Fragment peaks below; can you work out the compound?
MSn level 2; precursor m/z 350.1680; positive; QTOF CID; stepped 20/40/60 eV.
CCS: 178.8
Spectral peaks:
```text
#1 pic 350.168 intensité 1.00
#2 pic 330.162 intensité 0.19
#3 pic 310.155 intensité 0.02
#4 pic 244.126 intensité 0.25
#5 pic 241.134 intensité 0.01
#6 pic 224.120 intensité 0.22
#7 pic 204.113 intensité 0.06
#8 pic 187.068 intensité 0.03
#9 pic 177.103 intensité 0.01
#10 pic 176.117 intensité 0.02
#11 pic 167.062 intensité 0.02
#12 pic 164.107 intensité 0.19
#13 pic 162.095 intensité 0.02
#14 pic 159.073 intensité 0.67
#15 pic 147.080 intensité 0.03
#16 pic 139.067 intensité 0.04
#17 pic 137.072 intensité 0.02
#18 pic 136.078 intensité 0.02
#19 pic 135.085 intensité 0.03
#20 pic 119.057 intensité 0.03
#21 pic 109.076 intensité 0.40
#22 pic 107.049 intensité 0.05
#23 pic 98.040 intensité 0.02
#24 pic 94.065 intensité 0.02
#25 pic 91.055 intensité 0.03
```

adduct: [M+H]+
neutral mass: 349.1602
precursor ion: C18H22F2N3O2+
fragments: 330.162 C18H21FN3O2+; 244.126 C11H16F2N3O+; 224.120 C11H15FN3O+; 204.113 C11H14N3O+; 164.107 C10H14NO+; 159.073 C7H9F2N2+; 109.076 C6H9N2+; 107.049 C7H7O+
neutral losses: FH (hydrogen fluoride) to 330.162
diagnostic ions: 91.055 = benzyl/tropylium
formula: C18H21F2N3O2
rdbe: 9
groups: amide, benzene ring, pyrazole
smiles: Cc1nn(C(F)F)c(C)c1CC(=O)N1Cc2ccccc2OCC1C
